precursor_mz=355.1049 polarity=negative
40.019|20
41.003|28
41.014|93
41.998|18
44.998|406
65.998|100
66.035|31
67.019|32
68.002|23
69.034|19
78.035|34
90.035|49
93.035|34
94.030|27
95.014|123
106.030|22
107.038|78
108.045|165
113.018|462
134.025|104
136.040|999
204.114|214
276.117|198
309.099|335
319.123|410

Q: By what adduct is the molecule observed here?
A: [M+HCOO]-
Q: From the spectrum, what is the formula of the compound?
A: C16H14N4O3
Q: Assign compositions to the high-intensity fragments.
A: 309.099 C16H13N4O3-, 136.040 C7H6NO2-, 44.998 CHO2-
Q: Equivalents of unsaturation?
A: 12
Q: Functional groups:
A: urea, benzene ring, pyridine, pyrazole
Q: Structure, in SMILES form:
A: O=C(NCc1cnn2ccccc12)Nc1ccc2c(c1)OCO2
Q: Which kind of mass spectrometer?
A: Orbitrap ID-X, MSn scans merged into one pseudo-MS2
Q: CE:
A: stepped or merged NCE 15/20/40/60
